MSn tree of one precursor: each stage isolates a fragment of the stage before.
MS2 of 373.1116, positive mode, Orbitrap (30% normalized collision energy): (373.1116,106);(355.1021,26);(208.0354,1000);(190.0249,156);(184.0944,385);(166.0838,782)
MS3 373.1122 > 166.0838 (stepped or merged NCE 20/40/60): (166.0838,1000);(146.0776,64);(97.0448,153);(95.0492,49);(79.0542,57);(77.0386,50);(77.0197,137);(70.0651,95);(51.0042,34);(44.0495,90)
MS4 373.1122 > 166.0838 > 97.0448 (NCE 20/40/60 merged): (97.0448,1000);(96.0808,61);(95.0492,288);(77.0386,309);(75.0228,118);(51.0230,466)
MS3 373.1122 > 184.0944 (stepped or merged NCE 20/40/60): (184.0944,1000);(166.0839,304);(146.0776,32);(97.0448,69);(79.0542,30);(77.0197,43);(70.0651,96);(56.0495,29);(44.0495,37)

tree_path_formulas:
C15H16F3N4O4+ -(C8H5N3O4)-> C7H11F3N+
C15H16F3N4O4+ -(C8H3N3O3)-> C7H13F3NO+
{"adduct": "[M+H]+", "formula": "C15H15F3N4O4", "smiles": "O=C(c1n[nH]c2ccc([N+](=O)[O-])cc12)N1CCC(C(F)(F)F)C(CO)C1"}
